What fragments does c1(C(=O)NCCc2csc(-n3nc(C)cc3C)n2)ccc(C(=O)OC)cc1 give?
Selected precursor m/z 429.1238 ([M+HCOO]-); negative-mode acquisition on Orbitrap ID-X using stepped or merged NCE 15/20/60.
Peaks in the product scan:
44.9976 1000 [CHO2-], 383.1173 420 [C19H19N4O3S-], 95.0609 76 [C5H7N2-], 61.9879 65, 70.9957 59
